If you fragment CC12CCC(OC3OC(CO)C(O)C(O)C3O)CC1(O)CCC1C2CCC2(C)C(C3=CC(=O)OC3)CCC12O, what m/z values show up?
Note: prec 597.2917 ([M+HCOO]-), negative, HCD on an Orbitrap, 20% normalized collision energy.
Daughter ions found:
strong (>30%): 551.2846 389.2312 179.0554 161.0451
medium (5-30%): 597.2893 143.0344 119.0346 113.0242 101.0241 89.0241 71.0135 44.9979
